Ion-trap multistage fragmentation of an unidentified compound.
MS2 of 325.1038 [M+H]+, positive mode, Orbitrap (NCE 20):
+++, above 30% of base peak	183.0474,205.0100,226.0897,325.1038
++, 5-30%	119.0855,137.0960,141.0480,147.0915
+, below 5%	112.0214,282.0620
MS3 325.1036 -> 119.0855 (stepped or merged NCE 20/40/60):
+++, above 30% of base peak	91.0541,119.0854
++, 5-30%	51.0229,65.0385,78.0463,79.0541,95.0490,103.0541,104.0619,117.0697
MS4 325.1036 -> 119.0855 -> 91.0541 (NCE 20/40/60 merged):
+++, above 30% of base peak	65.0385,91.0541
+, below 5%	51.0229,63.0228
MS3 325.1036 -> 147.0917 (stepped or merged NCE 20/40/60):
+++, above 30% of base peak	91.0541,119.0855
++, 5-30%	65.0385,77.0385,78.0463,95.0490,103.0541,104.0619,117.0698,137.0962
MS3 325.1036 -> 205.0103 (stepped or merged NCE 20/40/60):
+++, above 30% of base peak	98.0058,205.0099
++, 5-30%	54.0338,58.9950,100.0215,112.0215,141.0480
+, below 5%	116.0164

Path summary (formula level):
C15H21N2O2S2+ -(C6H10N2O2S2)-> C9H11+ -(C2H4)-> C7H7+
C15H21N2O2S2+ -(C9H12)-> C6H9N2O2S2+
1. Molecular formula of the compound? C15H20N2O2S2
2. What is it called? N,2,4,6-tetramethyl-N-[2-(1,3-thiazol-2-yl)ethyl]benzene-1-sulfonamide
3. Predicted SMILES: Cc1cc(C)c(S(=O)(=O)N(C)CCc2nccs2)c(C)c1
